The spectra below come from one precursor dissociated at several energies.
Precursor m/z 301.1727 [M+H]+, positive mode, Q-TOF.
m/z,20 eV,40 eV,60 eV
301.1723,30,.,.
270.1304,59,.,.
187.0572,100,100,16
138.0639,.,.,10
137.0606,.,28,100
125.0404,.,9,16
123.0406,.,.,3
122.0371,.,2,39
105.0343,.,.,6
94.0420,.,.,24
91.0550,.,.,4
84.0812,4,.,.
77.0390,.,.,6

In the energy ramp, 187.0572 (C9H9F2O2+) starts as the base peak and 137.0606 (C8H9O2+) ends as it.
{"fragments": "270.1304 C14H18F2NO2+; 187.0572 C9H9F2O2+; 137.0606 C8H9O2+; 122.0371 C7H6O2+", "formula": "C15H22F2N2O2", "smiles": "CNCC1CCCN1Cc1ccc(OC)c(OC(F)F)c1", "name": "[(1-{[3-(difluoromethoxy)-4-methoxyphenyl]methyl}pyrrolidin-2-yl)methyl](methyl)amine"}
